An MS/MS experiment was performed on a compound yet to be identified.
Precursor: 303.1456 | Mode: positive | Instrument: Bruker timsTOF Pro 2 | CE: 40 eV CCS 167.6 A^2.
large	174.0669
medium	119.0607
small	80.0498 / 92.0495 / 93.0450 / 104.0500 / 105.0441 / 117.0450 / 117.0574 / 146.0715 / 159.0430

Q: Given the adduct [M+H]+, what is the neutral mass? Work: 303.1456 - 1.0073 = 302.1383 Da.
Elemental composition C15H18N4O3 (+1.4 ppm, RDBE 9), picked from 33 formulas within 10 ppm.
Interpreting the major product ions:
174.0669 C9H8N3O+, loss of C6H11NO2
92.0495 C6H6N+, loss of C9H13N3O3
Parts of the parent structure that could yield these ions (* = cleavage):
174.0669 *C(=O)c1cnn(C)c1-n1cccc1
The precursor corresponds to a C15H18N4O3 species with structure Cn1ncc(C(=O)NC2CCC(C(=O)O)C2)c1-n1cccc1.
